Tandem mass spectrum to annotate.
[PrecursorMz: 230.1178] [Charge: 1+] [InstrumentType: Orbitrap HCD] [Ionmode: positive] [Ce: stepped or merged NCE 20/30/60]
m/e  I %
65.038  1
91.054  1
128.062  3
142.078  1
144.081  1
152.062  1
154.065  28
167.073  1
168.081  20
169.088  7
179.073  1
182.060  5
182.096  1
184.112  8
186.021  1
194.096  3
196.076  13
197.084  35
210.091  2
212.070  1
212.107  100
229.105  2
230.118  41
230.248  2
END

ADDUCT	[M+H]+
NEUTRAL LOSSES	H2O (water) to 212.107; CH2O2 (formic acid (or H2O + CO)) to 184.112
FORMULA	C14H15NO2
SMILES	Cc1ccc(-n2c(C)ccc2C)c(C(=O)O)c1
